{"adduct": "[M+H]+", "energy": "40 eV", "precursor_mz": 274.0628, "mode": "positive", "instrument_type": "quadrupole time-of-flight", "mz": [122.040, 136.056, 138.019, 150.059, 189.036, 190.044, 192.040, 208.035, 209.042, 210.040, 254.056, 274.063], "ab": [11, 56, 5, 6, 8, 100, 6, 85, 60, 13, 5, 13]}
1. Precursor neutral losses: FH (hydrogen fluoride) to 254.056
2. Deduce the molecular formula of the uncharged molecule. C11H10F3N3S
3. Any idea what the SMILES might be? Cn1c(SCC(F)F)nnc1-c1ccccc1F
